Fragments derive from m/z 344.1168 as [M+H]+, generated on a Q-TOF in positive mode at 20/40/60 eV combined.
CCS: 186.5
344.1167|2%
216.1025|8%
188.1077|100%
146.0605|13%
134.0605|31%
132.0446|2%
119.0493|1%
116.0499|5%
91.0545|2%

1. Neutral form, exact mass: 343.1088
2. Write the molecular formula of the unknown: C18H18ClN3O2
3. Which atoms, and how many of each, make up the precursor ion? C18H19ClN3O2+
4. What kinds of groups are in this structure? amide, lactam, benzene ring, pyridine, aryl chloride
5. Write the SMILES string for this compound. CC(C)C(C(=O)Nc1cncc(Cl)c1)N1Cc2ccccc2C1=O
